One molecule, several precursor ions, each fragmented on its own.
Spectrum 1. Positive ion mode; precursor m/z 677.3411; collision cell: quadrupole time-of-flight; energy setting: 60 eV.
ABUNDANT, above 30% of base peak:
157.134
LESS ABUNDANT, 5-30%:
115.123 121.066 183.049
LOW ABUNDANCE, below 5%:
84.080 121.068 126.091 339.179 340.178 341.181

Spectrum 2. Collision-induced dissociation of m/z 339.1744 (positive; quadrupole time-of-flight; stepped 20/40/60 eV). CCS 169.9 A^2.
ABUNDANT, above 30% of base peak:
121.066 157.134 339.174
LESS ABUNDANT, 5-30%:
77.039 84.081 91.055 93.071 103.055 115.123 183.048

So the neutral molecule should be 338.1669 from 677.3411 as [2M+H]+, 338.1671 from 339.1744 as [M+H]+.
1. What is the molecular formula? C17H26N2O3S
2. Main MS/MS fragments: from the [M+H]+ precursor, 183.048 C9H11O2S+; 157.134 C8H17N2O+; 115.123 C6H15N2+; 103.055 C8H7+; 84.081 C5H10N+
3. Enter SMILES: CN(CC1CCN(C(C)=O)C1)C(C)c1ccc(S(C)(=O)=O)cc1
